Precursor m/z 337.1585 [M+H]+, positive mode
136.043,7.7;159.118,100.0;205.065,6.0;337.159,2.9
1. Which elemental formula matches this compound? C17H24N2O3S
2. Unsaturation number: 7
3. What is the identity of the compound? 1,1-dioxo-N-[1-(5,6,7,8-tetrahydronaphthalen-2-yl)ethyl]-1lambda6-thiomorpholine-4-carboxamide
4. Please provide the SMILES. CC(NC(=O)N1CCS(=O)(=O)CC1)c1ccc2c(c1)CCCC2
5. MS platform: Bruker timsTOF Pro 2
6. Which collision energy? 20 eV
7. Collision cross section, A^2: 186.0
